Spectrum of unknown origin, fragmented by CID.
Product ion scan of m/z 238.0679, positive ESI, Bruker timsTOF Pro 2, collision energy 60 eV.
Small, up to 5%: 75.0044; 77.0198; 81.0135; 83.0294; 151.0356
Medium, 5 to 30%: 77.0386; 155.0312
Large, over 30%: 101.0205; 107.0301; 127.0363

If [M+H-H2O]+ is correct, the neutral compound is 238.0679 + 17.0033 = 255.0712 Da.
Neutral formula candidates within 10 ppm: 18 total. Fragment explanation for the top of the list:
C12H11F2NO3 +1.9 ppm, 100%
C9H12F3NO4 -2.6 ppm, 76%
C7H12ClF2N5O +5.3 ppm, 84%
C6H12F2N5O2P +6.0 ppm, 100%
C7H14FN3O4S +9.0 ppm, 81%
Parsimony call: C12H11F2NO3 (+1.9 ppm, RDBE 7) beats C6H12F2N5O2P, which covers the fragments equally but needs more heteroatom kinds.
Given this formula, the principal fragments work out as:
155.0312 C8H5F2O+, loss of C4H5NO
127.0363 C7H5F2+, loss of C5H5NO2
77.0386 C6H5+, loss of C6H5F2NO2; phenyl
Substructures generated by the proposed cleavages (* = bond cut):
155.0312 *C(=O)c1cc(F)c(C)cc1F
127.0363 *c1cc(F)c(C)cc1F
Answer: C12H11F2NO3, Cc1cc(F)c(C(=O)NC2(C(=O)O)CC2)cc1F
